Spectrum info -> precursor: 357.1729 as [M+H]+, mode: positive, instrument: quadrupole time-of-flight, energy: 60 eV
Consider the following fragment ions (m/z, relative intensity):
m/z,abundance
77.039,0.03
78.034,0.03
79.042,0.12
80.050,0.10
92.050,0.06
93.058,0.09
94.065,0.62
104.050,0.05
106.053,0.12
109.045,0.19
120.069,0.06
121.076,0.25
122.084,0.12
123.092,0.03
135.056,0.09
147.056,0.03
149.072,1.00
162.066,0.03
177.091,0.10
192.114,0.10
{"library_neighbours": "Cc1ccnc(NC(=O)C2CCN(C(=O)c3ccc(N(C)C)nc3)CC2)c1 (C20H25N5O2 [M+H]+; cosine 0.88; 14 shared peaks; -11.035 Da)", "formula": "C19H21FN4O2", "precursor_ion": "C19H22FN4O2+", "fragments": "135.056 C7H7N2O+, 122.084 C7H10N2+, 121.076 C7H9N2+, 109.045 C7H6F+, 106.053 C6H6N2+, 104.050 C7H6N+, 92.050 C6H6N+, 80.050 C5H6N+", "diagnostic_ions": "109.045 = fluorobenzyl", "smiles": "C(c1ccc(F)cc1)N1CCC(NC(=O)c2ccc(N(C)C)nc2)C1=O"}
